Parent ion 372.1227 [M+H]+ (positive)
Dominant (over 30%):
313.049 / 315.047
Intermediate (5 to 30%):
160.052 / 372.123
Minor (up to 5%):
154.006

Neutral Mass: 371.1149
Formula: C18H18ClN5O2
Smiles: CCCNC(=O)c1ccc(NC(=O)c2cnc3n[nH]c(C)c3c2)cc1Cl
Instrument: Bruker timsTOF Pro 2
Collision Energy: 20 eV
Ccs: 197.0
